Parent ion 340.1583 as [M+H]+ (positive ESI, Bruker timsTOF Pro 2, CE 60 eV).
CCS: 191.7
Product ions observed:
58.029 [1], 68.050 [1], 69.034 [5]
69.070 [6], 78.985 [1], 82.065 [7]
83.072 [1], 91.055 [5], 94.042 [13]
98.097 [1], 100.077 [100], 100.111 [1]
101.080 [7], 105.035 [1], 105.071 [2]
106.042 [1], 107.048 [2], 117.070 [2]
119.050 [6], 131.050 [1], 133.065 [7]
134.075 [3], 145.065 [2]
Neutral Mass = 339.1504
Precursor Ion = C17H26NO4S+
Fragments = 133.065 C9H9O+; 119.050 C8H7O+; 100.077 C5H10NO+; 94.042 C6H6O+; 91.055 C7H7+; 82.065 C5H8N+; 69.070 C5H9+; 69.034 C4H5O+
Formula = C17H25NO4S
Rdbe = 6
Groups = amide, benzene ring
Smiles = CN(C(=O)CCCOc1ccc(S(C)(=O)=O)cc1)C1CCCC1
